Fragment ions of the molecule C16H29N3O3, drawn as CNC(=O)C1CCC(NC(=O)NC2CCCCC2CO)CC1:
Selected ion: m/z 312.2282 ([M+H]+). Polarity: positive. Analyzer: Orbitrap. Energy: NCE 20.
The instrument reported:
strong (>30%): 130.1226 [C7H16NO+] 157.1336 [C8H17N2O+]
medium (5-30%): 140.1070 [C8H14NO+] 183.1131 [C9H15N2O2+]
weak (<5%): 95.0854 [C7H11+] 126.0913 [C7H12NO+] 312.2281 [C16H30N3O3+]
